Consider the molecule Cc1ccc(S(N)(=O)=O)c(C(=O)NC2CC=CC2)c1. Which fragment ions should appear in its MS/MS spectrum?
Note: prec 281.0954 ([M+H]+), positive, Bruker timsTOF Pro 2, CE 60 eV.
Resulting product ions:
m/z = 67.0551; int = 0.059
m/z = 77.0396; int = 0.294
m/z = 79.0552; int = 0.110
m/z = 89.0394; int = 1.000
m/z = 91.0547; int = 0.221
m/z = 96.0036; int = 0.029
m/z = 105.0345; int = 0.029
m/z = 106.0654; int = 0.198
m/z = 117.0337; int = 0.209
m/z = 123.9987; int = 0.063
m/z = 134.9909; int = 0.095
m/z = 151.9927; int = 0.043
